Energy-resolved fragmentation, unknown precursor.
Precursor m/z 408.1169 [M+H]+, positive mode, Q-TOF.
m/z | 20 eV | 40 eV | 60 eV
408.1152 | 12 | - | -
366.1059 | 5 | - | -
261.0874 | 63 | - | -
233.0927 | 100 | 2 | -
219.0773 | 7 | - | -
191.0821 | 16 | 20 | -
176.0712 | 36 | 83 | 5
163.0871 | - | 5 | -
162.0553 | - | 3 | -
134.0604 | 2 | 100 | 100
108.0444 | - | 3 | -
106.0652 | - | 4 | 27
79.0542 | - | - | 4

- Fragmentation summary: 261.0874 C13H13N2O4+, 134.0604 C8H8NO+, 106.0652 C7H8N+
- what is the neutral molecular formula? C19H16F3N3O4
- Best-matching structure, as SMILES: CC(=O)N1CC(C(=O)NCC(=O)Nc2ccc(F)c(F)c2F)Oc2ccccc21
